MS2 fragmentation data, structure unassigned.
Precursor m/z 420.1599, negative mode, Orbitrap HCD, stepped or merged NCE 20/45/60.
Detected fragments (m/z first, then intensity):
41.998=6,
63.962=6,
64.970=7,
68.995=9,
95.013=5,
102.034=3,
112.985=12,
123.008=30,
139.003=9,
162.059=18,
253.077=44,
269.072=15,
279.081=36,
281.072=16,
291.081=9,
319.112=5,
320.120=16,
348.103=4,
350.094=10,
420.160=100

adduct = [M-H]-
formula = C20H27N3O5S
smiles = CCc1noc(NC(C)=O)c1-c1ccc(OC)c(S(=O)(=O)N2CCC(C)CC2)c1
name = N-(3-ETHYL-4-{4-METHOXY-3-[(4-METHYLPIPERIDIN-1-YL)SULFONYL]PHENYL}-1,2-OXAZOL-5-YL)ACETAMIDE
